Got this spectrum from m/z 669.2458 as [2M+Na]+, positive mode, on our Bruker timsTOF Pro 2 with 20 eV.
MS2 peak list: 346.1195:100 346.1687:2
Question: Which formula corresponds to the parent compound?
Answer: C17H22ClNO3
